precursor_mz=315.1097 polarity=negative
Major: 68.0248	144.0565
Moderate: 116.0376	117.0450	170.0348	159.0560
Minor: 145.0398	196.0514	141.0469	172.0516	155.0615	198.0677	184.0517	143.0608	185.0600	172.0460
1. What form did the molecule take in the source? [M-H]-
2. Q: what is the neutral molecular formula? C15H16N4O4
3. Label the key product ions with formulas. 170.0348 C9H4N3O-; 144.0565 C8H6N3-; 68.0248 C2H2N3-
4. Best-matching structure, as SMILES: O=C(O)CC1CN(C(=O)c2cccc(-n3cncn3)c2)CCO1
5. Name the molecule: 2-{4-[3-(1H-1,2,4-triazol-1-yl)benzoyl]morpholin-2-yl}acetic acid
6. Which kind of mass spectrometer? Bruker timsTOF Pro 2
7. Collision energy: 60 eV
8. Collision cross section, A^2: 182.8
